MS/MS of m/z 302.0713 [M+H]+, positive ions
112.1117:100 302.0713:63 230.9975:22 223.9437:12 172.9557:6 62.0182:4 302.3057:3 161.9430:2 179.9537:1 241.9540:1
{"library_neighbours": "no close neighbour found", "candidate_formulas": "C8H14F2N3O5P (+0.4 ppm), C14H17Cl2NO2 (+1.3 ppm), C12H16ClN3O2S (-3.8 ppm); 25 CHNOPSFCl formulas within 5 ppm", "formula": "C14H17Cl2NO2", "fragments": "230.9975 C10H9Cl2O2+; 172.9557 C7H3Cl2O+; 112.1117 C7H14N+", "neutral_losses": "C4H9N (pyrrolidine) to 230.9975", "smiles": "CC(CN1CCCC1)OC(=O)c1ccc(Cl)cc1Cl", "instrument": "Orbitrap ID-X", "collision_energy": "NCE 20"}
